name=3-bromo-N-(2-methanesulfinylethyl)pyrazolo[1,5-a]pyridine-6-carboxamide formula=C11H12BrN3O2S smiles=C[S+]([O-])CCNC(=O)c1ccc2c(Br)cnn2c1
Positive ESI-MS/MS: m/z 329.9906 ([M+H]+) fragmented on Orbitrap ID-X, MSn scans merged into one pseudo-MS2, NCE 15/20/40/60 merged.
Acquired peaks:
222.9501: 100; 265.9922: 97; 194.9551: 94; 167.9443: 29; 92.0366: 13;
116.0368: 11; 62.0150: 10; 88.0307: 10
